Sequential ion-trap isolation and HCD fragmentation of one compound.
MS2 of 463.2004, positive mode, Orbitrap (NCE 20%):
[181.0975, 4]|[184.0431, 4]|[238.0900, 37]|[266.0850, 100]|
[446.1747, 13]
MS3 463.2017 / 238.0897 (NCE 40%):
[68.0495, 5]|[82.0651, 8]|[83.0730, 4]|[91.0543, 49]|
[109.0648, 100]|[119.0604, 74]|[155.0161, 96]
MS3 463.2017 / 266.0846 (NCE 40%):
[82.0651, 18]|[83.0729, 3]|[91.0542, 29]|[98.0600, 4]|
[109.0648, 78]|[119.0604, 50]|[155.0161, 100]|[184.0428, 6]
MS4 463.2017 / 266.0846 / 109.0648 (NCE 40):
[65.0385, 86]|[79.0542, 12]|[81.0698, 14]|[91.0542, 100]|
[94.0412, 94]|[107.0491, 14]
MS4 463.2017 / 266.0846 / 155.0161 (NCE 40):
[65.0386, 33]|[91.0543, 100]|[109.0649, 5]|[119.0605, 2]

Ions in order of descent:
C22H31N4O5S+, minus C10H15N3O3 gives C12H16NO2S+
C22H31N4O5S+, minus C9H15N3O2 gives C13H16NO3S+, minus C6H9NO gives C7H7O2S+
- In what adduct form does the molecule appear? [M+NH4]+
- Formula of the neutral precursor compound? C22H27N3O5S
- Annotated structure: CCOC(=O)Nc1ccc(NC(=O)C2CCN(S(=O)(=O)c3ccc(C)cc3)CC2)cc1
